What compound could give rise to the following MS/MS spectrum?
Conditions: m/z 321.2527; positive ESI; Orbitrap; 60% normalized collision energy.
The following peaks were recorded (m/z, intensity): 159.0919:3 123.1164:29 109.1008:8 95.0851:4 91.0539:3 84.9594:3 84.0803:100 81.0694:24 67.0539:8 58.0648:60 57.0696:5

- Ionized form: [M+H]+
- What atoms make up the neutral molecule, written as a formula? C19H32N2O2
- Structure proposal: CC1(C)CC(NC(=O)C2CC3CCCC(C2)C3=O)CC(C)(C)N1
